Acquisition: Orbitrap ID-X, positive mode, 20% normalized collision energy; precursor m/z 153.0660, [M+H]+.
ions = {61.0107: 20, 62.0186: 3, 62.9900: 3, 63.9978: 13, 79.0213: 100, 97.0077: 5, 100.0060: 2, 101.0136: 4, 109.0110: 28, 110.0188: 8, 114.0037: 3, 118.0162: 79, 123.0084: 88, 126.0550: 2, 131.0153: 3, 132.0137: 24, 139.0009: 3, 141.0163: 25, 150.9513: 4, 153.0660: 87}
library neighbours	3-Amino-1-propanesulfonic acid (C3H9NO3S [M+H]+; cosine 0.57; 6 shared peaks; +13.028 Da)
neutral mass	152.0586
formula	C7H8N2O2
precursor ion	C7H9N2O2+
